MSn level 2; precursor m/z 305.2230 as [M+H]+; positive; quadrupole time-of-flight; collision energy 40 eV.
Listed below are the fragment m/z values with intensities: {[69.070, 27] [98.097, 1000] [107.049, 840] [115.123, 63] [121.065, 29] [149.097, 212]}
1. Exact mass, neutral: 304.2151
2. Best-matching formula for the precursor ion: C18H29N2O2+
3. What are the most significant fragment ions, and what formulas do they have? 149.097 C10H13O+; 115.123 C6H15N2+; 107.049 C7H7O+; 98.097 C6H12N+
4. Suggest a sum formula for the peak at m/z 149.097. C10H13O+
5. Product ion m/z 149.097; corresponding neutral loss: C8H16N2O
6. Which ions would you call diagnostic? 107.049 = hydroxybenzyl
7. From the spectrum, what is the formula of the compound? C18H28N2O2
8. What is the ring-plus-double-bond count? 6
9. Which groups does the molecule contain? amide, primary amine, benzene ring, piperidine
10. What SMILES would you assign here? CCCOc1ccc(CCC(=O)N2CCC(N)CC2C)cc1
